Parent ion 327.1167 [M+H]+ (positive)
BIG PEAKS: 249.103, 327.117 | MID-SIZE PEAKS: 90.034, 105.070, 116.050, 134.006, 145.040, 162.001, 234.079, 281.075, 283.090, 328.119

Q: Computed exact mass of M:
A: 326.1089
Q: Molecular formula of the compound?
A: C18H18N2O2S
Q: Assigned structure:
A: Cc1cc(C)cc(-n2c(SCCO)nc3ccccc3c2=O)c1
Q: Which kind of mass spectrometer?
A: Bruker timsTOF Pro 2
Q: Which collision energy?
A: 20/40/60 eV combined
Q: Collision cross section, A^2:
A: 178.7
